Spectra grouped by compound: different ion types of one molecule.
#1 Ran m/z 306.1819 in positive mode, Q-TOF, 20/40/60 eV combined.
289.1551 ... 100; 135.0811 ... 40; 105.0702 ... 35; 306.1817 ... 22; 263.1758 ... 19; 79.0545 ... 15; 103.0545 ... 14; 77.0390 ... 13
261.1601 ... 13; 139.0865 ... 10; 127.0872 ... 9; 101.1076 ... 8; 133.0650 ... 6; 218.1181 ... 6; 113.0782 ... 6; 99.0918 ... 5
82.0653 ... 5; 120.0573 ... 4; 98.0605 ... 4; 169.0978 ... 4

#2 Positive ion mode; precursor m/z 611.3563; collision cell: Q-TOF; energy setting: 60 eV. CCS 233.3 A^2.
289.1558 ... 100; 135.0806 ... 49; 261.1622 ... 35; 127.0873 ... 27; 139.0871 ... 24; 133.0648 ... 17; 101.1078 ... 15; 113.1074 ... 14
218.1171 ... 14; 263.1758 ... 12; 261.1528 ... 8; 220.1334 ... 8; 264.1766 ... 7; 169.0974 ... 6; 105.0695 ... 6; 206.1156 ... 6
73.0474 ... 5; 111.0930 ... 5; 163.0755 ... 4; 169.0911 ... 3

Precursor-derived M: 305.1746 from 306.1819 as [M+H]+; 305.1745 from 611.3563 as [2M+H]+.
What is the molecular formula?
C16H23N3O3
Major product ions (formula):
from the [M+H]+ precursor, 289.1551 C16H21N2O3+, 263.1758 C15H23N2O2+, 135.0811 C9H11O+, 105.0702 C8H9+, 79.0545 C6H7+
Enter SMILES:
CCc1ccccc1OCC(=O)N1CCCN(C(N)=O)CC1
